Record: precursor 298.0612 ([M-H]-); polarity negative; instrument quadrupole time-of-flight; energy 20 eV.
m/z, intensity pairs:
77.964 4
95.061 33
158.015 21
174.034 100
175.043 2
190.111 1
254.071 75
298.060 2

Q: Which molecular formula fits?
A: C10H13N5O4S
Q: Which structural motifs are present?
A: carboxylic acid, sulfonamide, pyrazole
Q: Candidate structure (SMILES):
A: Cc1n[nH]c(C)c1S(=O)(=O)Nc1cc(C(=O)O)n(C)n1
